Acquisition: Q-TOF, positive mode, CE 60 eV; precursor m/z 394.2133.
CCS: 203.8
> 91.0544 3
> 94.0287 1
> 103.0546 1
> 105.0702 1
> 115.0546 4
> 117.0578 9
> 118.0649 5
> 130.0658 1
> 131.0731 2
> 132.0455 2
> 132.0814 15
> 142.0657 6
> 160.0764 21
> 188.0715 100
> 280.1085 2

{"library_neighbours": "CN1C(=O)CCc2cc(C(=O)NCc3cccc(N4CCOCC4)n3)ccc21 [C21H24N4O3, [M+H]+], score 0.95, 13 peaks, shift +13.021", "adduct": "[M+H]+", "formula": "C23H27N3O3", "precursor_ion": "C23H28N3O3+", "name": "N-[3-(cyclohexylmethoxy)pyridin-2-yl]-1-methyl-2-oxo-1,2,3,4-tetrahydroquinoline-6-carboxamide", "smiles": "CN1C(=O)CCc2cc(C(=O)Nc3ncccc3OCC3CCCCC3)ccc21"}
